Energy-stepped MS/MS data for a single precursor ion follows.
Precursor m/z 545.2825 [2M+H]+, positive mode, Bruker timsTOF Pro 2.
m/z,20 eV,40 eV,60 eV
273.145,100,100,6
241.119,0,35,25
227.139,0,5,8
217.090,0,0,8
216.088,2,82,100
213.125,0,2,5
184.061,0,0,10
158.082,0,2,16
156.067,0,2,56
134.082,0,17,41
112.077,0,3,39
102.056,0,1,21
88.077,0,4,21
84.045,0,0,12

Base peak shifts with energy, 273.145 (C12H21N2O5+) first, then 216.088 (C9H14NO5+) at the top of the ramp.
{"formula": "C12H20N2O5", "smiles": "CCN1CC(C(=O)N(CCOC)CC(=O)O)CC1=O"}
